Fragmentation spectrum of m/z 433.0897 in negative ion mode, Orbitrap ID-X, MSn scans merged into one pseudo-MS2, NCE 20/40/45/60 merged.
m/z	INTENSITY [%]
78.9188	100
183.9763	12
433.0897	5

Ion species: [M-H]-
Neutral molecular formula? C19H23BrN4O3
Precursor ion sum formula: C19H22BrN4O3-
Which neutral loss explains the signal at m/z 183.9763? C12H15N3O3
Tentative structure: COc1nn(C)cc1C(=O)N1CCC(C(=O)Nc2ccc(Br)c(C)c2)CC1
